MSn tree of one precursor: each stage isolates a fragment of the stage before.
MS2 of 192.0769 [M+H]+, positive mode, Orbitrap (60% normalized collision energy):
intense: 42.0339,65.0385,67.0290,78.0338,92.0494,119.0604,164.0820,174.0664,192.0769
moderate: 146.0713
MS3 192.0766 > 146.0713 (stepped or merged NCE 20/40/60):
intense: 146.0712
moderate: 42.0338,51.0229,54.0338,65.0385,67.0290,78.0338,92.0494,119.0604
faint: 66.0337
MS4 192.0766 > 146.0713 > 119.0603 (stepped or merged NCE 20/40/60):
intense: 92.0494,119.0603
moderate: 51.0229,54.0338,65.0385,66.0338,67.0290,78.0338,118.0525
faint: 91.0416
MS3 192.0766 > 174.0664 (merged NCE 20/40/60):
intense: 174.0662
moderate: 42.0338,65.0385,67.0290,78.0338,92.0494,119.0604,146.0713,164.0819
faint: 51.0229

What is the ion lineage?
C9H10N3O2+ -(CH2O2)-> C8H8N3+ -(CHN)-> C7H7N2+
C9H10N3O2+ -(H2O)-> C9H8N3O+
Question: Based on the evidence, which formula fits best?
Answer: C9H9N3O2
Question: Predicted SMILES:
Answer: Cc1cc(C)n2ncc(C(=O)O)c2n1
